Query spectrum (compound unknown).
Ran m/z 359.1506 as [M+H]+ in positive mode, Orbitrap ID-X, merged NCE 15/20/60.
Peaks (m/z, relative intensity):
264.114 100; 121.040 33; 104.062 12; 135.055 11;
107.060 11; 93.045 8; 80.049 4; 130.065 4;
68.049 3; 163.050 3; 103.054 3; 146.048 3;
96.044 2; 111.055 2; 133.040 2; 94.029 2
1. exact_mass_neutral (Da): 358.1430
2. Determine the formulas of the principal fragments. 264.114 C16H14N3O+; 130.065 C9H8N+; 104.062 C8H8+; 93.045 C5H5N2+; 80.049 C5H6N+
3. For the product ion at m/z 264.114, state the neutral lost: C5H5NO
4. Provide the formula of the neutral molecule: C21H18N4O2
5. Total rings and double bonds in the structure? 15
6. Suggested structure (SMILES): Nc1ncccc1-c1cc(Cc2ccc(COc3ccccn3)cc2)no1
